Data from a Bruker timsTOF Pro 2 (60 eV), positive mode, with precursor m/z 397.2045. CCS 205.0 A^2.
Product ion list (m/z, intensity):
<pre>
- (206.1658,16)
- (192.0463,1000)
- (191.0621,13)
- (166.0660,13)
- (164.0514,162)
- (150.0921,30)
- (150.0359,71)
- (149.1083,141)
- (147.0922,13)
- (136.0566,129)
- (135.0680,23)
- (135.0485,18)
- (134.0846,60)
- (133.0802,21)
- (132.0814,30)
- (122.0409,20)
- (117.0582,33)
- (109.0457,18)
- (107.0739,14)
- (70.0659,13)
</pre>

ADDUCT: [M+H]+
FORMULA: C22H25FN4O2
SMILES: C1CN(c2cc(C)cc(NC(=O)c3cc4c(cc3F)NC(=O)CC4)c2)CCN1C
